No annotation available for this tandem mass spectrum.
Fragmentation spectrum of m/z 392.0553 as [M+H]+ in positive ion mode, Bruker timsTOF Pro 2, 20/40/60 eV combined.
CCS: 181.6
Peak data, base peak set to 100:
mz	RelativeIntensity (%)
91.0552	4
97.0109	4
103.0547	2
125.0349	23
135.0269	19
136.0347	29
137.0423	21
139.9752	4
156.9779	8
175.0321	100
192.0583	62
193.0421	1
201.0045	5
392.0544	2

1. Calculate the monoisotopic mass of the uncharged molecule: 391.0472
2. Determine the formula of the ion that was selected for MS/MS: C14H16F2N3O4S2+
3. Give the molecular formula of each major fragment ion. 192.0583 C6H8F2N3O2+, 137.0423 C8H9S+, 125.0349 C5H5N2O2+
4. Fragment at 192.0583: C6H8F2N3O2+
5. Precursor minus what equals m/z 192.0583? C8H8O2S2
6. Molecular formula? C14H15F2N3O4S2
7. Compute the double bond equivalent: 8
8. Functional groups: amide; thiophene; pyrazole
9. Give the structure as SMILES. CC1CC(NC(=O)c2cc(OC(F)F)n(C)n2)c2ccsc2S1(=O)=O
